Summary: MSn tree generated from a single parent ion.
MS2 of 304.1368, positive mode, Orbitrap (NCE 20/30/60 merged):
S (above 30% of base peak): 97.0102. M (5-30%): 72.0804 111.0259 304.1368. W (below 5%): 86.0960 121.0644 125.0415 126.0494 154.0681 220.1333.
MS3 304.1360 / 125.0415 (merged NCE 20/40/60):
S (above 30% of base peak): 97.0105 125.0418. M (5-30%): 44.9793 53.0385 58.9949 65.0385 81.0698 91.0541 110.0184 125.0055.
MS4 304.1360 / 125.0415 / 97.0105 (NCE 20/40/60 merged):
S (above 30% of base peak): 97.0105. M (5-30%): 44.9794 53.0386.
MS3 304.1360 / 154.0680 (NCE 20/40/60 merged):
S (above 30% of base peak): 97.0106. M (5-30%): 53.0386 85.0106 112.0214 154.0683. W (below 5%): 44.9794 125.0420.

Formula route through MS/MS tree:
C17H22NO2S+, minus C10H13NO2 gives C7H9S+, minus C2H4 gives C5H5S+
C17H22NO2S+, minus C9H10O2 gives C8H12NS+
Question: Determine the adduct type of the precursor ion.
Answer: [M+H]+
Question: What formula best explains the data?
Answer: C17H21NO2S
Question: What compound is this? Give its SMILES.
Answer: CCCN(Cc1ccsc1)C(=O)C(C)Oc1ccccc1
